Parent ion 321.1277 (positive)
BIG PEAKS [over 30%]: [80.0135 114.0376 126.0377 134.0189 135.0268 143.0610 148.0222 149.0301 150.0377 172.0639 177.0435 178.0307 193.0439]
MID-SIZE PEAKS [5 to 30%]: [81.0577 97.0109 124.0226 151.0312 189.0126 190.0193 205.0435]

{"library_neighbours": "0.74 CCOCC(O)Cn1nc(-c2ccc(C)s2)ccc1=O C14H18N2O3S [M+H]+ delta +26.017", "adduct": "[M+H]+", "candidate_formulas": "C16H20N2O3S (+3.0 ppm), C19H16F4 (+5.0 ppm), C13H21F5OS (-9.1 ppm), C15H19F3O4 (-9.7 ppm); 57 CHNOPSFCl formulas within 10 ppm", "formula": "C16H20N2O3S", "fragments": "205.0435 C10H9N2OS+; 193.0439 C9H9N2OS+; 151.0312 C7H7N2S+; 97.0109 C5H5S+; 80.0135 C4H2NO+", "rdbe": "8", "smiles": "CCOC(=O)CCCCn1nc(-c2ccc(C)s2)ccc1=O", "instrument": "Bruker timsTOF Pro 2", "collision_energy": "60 eV", "ccs": "176.2"}
